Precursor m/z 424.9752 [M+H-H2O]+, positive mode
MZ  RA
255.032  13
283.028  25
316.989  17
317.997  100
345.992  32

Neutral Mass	441.9793
Candidate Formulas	C19H17Cl2O2PS2 (+0.1 ppm), C17H12Cl2N2O6S (-1.9 ppm), C11H14F3O9PS2 (+3.6 ppm), C20H3F4N2O4P (+4.1 ppm); 165 CHNOPSFCl formulas within 5 ppm
Formula	C17H12Cl2N2O6S
Fragments	345.992 C16H9ClNO4S+; 316.989 C15H7Cl2N2O2+; 283.028 C15H8ClN2O2+
Name	Lirimilast
Smiles	O(c1ccc2c(NC(N)=O)c(C(=O)c3ccc(Cl)cc3Cl)oc2c1)S(C)(=O)=O
Instrument	Orbitrap ID-X
Collision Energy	NCE 60%
